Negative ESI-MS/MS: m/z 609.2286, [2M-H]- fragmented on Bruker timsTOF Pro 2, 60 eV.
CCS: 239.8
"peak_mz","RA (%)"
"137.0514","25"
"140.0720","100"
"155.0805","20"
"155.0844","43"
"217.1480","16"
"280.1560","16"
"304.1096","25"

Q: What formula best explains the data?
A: C15H16FN3O3
Q: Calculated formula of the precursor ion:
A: C30H31F2N6O6-
Q: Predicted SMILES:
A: O=C(O)C1CCCN(Cc2nc(-c3ccc(F)cc3)no2)C1
